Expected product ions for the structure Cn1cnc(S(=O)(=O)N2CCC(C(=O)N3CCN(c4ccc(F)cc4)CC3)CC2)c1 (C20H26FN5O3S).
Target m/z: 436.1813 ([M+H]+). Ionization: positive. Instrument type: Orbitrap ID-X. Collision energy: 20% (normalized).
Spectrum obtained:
Abundant, >30% at m/z 256.075 [C10H14N3O3S+], 436.181 [C20H27FN5O3S+].
Less abundant, 5-30% at m/z 181.113 [C10H14FN2+], 228.080 [C9H14N3O2S+], 354.128 [C16H21FN3O3S+].
Low abundance, <5% at m/z 174.033 [C5H8N3O2S+].
